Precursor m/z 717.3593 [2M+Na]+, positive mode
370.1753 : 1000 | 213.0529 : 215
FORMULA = C18H25N3O4
PRECURSOR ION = C36H50N6NaO8+
GROUPS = amide; phenol; urea; benzene ring; piperazine
SMILES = CN(C)C(=O)N1CCN(C(=O)c2ccc3c(c2O)OC(C)(C)C3)CC1
NAME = 4-(7-hydroxy-2,2-dimethyl-2,3-dihydro-1-benzofuran-6-carbonyl)-N,N-dimethylpiperazine-1-carboxamide
INSTRUMENT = Bruker timsTOF Pro 2
COLLISION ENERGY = 40 eV
CCS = 252.8
